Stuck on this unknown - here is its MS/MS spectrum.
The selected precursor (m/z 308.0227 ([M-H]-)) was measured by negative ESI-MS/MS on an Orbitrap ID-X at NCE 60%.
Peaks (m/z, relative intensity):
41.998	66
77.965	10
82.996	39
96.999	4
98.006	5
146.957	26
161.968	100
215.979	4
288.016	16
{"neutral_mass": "309.0305", "precursor_ion": "C11H12F2NO3S2-", "fragments": "288.016 C11H11FNO3S2-; 161.968 C4H4NO2S2-; 146.957 C4H3O2S2-; 82.996 C4H3S-; 41.998 CNO-", "diagnostic_ions": "41.998 = cyanate", "formula": "C11H13F2NO3S2", "rdbe": "5", "smiles": "O=C(NS(=O)(=O)c1ccsc1)C1CCCC(F)(F)C1"}
